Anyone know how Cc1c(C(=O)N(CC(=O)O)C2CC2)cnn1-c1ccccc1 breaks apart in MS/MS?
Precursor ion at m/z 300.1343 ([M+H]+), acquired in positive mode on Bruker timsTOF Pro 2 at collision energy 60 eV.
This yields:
>30%: 77.039, 118.066, 130.066
5-30%: 89.039, 91.055, 103.055, 104.050, 116.050, 117.057, 128.051, 129.059, 140.050, 142.054, 155.061, 156.069, 157.076, 158.061, 159.091, 185.071
<5%: 92.050
